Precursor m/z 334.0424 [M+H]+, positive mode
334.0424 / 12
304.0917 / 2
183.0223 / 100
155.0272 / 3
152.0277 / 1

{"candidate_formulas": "C9H16FNO7S2 (-0.3 ppm), C18H5F2N3O2 (+0.4 ppm), C13H11N5O2S2 (-0.9 ppm), C8H3F4N9O2 (+1.6 ppm), C9H11ClF3N3O5 (+3.6 ppm); 46 CHNOPSFCl formulas within 5 ppm", "formula": "C13H11N5O2S2", "precursor_ion": "C13H12N5O2S2+", "instrument": "Orbitrap ID-X", "collision_energy": "NCE 15%"}
